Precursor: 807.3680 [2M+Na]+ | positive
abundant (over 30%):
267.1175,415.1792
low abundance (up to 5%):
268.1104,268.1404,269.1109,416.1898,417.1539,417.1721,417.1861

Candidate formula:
C19H28N4O3S
Can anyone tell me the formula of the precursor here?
C38H56N8NaO6S2+
Determine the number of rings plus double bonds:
8
Groups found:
tertiary amine; sulfonamide; benzene ring; piperazine
What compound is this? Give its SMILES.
Cc1ccc(C)c(S(=O)(=O)N2CCN(Cc3noc(C(C)(C)C)n3)CC2)c1
Which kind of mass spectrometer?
Bruker timsTOF Pro 2
Energy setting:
40 eV
Collision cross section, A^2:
278.4
